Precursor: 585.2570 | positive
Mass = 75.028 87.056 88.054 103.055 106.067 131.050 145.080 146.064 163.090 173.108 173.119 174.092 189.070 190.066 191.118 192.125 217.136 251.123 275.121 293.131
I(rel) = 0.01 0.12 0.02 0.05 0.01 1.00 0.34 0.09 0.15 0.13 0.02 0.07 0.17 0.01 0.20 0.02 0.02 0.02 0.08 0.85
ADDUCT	[2M+H]+
NEUTRAL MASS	292.1245
FORMULA	C15H20N2O2S
FRAGMENTS	293.131 C15H21N2O2S+; 191.118 C11H15N2O+; 173.108 C11H13N2+; 163.090 C6H15N2OS+; 146.064 C6H12NOS+; 145.080 C6H13N2S+; 131.050 C9H7O+; 87.056 C3H7N2O+
SMILES	CSC(C)C(=O)N1CCNC(=O)CC1c1ccccc1
NAME	1-[2-(methylsulfanyl)propanoyl]-7-phenyl-1,4-diazepan-5-one
INSTRUMENT	Bruker timsTOF Pro 2
COLLISION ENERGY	40 eV
CCS	233.9
